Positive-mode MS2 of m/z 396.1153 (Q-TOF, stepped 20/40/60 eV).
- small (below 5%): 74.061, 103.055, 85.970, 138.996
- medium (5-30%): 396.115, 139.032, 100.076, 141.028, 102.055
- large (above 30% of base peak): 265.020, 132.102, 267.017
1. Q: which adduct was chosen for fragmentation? [M+H]+
2. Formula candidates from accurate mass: C14H20F6NO3P (-1.2 ppm), C23H19ClFNO2 (-2.1 ppm), C18H22ClN3O3S (+2.5 ppm), C13H22FN5O4S2 (-4.3 ppm); 165 CHNOPSFCl formulas within 10 ppm
3. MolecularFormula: C18H22ClN3O3S
4. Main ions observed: 265.020 C12H10ClN2OS+, 139.032 C8H8Cl+, 138.996 C5H3N2OS+, 132.102 C6H14NO2+, 103.055 C8H7+, 102.055 C4H8NO2+, 100.076 C5H10NO+, 74.061 C3H8NO+
5. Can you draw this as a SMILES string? N(C(=O)N1CCOC(COC)C1)c1ncc(Cc2ccc(C)c(Cl)c2)s1
